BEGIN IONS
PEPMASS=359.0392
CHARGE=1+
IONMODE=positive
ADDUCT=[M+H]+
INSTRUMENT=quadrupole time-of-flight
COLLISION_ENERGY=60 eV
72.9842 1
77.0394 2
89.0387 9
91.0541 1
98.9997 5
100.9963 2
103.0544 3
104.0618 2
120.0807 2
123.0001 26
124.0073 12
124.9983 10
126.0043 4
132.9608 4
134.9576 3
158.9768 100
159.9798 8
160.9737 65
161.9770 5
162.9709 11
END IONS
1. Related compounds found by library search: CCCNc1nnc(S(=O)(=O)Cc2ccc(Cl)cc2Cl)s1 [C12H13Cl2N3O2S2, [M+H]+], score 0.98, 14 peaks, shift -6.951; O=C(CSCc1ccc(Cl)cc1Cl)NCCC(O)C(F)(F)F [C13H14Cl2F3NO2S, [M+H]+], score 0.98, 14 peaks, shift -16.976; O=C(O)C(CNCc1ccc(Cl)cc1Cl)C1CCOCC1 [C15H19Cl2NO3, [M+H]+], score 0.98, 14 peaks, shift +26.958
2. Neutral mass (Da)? 358.0310
3. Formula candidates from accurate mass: C10H11Cl2F3N6O (-1.2 ppm), C11H14ClF6O2P (-1.4 ppm), C12H14Cl2F6O (-1.9 ppm), C15H16Cl2N2O2S (+2.7 ppm), C8H18ClF2N2O5PS (-3.2 ppm); 170 CHNOPSFCl formulas within 10 ppm
4. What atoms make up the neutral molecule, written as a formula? C15H16Cl2N2O2S
5. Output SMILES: NS(=O)(=O)c1ccc(CCNCc2c(Cl)cccc2Cl)cc1
